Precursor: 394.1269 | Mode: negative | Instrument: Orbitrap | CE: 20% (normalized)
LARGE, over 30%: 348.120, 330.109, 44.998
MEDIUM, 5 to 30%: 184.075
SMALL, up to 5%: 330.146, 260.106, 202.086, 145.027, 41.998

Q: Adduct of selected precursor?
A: [M+HCOO]-
Q: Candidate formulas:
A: C19H18F3NO2 (-0.8 ppm), C14H24FN3O2S2 (-2.0 ppm), C22H17F2NO (+2.5 ppm), C14H16FN7O3 (-3.3 ppm), C11H25FNO8P (-4.3 ppm); 38 CHNOPSFCl formulas within 5 ppm
Q: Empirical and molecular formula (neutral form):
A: C19H18F3NO2
Q: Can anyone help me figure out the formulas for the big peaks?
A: 202.086 C10H11F3N-
Q: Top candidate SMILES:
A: O=C(NCC1(O)CCc2ccccc2C1)c1ccccc1C(F)(F)F
